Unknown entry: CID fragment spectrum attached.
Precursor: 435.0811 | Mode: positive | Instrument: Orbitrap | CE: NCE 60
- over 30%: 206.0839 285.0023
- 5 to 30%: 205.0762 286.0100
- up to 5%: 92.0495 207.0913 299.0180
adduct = [M+H]+
formula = C22H19BrN4O
groups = amide; benzene ring; pyridine; imidazole; aryl bromide
name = 3-[2-(4-BROMOPHENYL)IMIDAZO[1,2-A]PYRIDIN-3-YL]-N-[(PYRIDIN-3-YL)METHYL]PROPANAMIDE
smiles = O=C(CCc1c(-c2ccc(Br)cc2)nc2ccccn12)NCc1cccnc1
